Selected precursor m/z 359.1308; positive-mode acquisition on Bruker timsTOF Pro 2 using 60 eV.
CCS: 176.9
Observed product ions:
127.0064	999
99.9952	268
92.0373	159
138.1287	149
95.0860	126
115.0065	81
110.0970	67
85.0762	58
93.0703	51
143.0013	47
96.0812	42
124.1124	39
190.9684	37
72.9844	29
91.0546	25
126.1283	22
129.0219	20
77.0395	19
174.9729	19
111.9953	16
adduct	[M+H]+
formula	C15H23ClN4O2S
smiles	CN1CCN(S(=O)(=O)c2cc(Cl)cnc2N)C2(CCCCC2)C1
